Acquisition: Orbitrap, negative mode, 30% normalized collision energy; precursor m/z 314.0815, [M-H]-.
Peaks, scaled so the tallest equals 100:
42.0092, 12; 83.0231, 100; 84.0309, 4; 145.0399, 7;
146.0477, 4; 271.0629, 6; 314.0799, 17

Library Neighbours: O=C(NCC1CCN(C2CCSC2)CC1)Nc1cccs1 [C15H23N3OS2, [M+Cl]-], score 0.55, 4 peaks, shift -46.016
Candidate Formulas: C15H14ClN5O (+0.3 ppm), C13H10FN7O2 (+2.5 ppm), C13H13N7OS (-4.6 ppm); 26 CHNOPSFCl formulas within 5 ppm
Formula: C15H14ClN5O
Smiles: Clc1ccc(COc2ccc(CNc3nn[nH]n3)cc2)cc1
